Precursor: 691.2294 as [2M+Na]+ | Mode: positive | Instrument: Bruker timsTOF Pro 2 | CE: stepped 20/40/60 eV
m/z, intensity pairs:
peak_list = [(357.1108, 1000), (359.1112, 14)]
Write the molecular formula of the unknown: C14H18N6O2S
